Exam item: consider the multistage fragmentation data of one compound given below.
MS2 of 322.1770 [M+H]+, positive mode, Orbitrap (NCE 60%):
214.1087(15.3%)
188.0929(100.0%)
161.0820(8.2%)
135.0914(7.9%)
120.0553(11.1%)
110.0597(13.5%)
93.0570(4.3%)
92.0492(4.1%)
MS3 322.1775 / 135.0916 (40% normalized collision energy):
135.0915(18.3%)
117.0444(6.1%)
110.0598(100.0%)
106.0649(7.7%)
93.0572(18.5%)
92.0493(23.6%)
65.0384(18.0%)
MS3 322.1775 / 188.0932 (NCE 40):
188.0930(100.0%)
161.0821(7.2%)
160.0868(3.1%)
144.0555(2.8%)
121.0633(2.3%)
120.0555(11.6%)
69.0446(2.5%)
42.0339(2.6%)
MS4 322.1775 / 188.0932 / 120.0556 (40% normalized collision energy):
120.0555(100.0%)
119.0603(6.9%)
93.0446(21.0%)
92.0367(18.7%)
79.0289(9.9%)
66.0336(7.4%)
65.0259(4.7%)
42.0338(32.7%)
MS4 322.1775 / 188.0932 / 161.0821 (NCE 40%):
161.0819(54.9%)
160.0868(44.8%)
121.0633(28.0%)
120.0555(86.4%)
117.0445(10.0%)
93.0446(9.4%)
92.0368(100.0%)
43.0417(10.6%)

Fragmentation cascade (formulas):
C17H20N7+, minus C9H9N5 gives C8H11N2+
C17H20N7+, minus C8H10N2 gives C9H10N5+, minus C3H4N2 gives C6H6N3+
C17H20N7+, minus C8H10N2 gives C9H10N5+, minus CHN gives C8H9N4+
formula	C17H19N7
smiles	C1CN(Cc2ccccn2)CCN1c1ccc(-n2cccn2)nn1
